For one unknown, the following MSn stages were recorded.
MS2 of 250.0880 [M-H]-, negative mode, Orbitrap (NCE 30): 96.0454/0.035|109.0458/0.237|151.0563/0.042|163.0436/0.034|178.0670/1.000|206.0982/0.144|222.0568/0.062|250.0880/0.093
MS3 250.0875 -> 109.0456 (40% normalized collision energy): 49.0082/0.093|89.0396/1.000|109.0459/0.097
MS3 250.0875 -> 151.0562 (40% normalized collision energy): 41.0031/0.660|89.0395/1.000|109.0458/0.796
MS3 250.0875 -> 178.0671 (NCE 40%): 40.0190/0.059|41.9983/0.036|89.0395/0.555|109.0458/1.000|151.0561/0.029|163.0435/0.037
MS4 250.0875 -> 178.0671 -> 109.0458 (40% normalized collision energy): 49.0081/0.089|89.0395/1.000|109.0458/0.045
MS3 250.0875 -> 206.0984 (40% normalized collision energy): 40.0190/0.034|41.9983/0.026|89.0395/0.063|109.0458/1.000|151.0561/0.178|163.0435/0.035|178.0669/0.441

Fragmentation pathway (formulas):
C13H13FNO3- -(C6H7NO3)-> C7H6F-
C13H13FNO3- -(C3H4O2)-> C10H9FNO- -(C3H3NO)-> C7H6F-
C13H13FNO3- -(CO2)-> C12H13FNO-
- Molecular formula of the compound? C13H14FNO3
- Elucidated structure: Cc1cc(F)cc(C(=O)NC2(C(=O)O)CCC2)c1
